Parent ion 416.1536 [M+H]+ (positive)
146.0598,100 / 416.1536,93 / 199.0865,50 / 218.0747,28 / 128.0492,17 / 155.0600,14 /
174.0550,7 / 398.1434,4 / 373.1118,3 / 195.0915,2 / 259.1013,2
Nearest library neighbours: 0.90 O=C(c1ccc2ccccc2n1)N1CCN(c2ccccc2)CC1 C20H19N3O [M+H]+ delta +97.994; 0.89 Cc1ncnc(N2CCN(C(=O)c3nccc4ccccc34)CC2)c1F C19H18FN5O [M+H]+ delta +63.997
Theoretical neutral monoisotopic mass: 415.1467
Give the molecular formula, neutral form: C23H21N5OS
Elemental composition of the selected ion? C23H22N5OS+
Can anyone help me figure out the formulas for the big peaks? 398.1434 C23H20N5S+; 218.0747 C11H12N3S+; 199.0865 C12H11N2O+; 155.0600 C10H7N2+; 128.0492 C9H6N+
Neutral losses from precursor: H2O (water) to 398.1434
What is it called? 2-{4-[5-(4-METHYL-1,3-THIAZOL-2-YL)PYRIDIN-2-YL]PIPERAZINE-1-CARBONYL}QUINOLINE
Putative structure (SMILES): Cc1csc(-c2ccc(N3CCN(C(=O)c4ccc5ccccc5n4)CC3)nc2)n1
Which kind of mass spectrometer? Orbitrap ID-X
Collision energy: NCE 20/45/60 merged
